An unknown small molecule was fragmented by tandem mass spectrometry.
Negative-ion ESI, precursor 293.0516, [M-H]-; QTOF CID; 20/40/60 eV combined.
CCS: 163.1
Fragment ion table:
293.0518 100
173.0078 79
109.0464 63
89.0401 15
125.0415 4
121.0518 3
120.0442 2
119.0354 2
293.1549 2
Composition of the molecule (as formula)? C12H11FN4O2S
Proposed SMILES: O=S(=O)(Nc1[nH]nc(C)c1C#N)c1ccc(C)c(F)c1
